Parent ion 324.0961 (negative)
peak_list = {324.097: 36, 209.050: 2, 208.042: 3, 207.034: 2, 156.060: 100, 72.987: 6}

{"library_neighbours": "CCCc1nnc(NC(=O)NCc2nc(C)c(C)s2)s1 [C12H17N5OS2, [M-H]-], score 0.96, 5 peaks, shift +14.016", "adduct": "[M-H]-", "candidate_formulas": "C13H11N9O2 (-0.6 ppm), C13H19N5OS2 (+0.8 ppm), C11H21FN3O3PS (+2.6 ppm); 58 CHNOPSFCl formulas within 10 ppm", "formula": "C13H19N5OS2", "smiles": "CCc1cnc(CNC(=O)Nc2nnc(C(C)(C)C)s2)s1", "instrument": "Bruker timsTOF Pro 2", "collision_energy": "20/40/60 eV combined", "ccs": "185.5"}
